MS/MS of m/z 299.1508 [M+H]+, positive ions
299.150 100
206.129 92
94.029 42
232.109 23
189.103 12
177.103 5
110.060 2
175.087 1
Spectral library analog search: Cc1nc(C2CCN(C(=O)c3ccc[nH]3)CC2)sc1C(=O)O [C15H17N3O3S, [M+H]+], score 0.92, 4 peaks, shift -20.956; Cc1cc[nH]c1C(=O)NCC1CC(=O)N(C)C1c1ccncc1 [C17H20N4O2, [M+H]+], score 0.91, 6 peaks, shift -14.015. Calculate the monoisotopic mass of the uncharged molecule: 298.1430. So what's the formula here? C16H18N4O2. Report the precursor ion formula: C16H19N4O2+. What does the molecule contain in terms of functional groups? amide, lactam, pyridine. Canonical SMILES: CN1C(=O)CC(CNC(=O)c2ccc[nH]2)C1c1ccncc1. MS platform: Bruker timsTOF Pro 2. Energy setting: 20 eV. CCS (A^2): 177.0.
